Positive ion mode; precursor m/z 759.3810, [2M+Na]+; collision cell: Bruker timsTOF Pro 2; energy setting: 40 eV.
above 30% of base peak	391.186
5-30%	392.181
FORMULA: C19H24N6O2
FRAGMENTS: 391.186 C19H24N6NaO2+
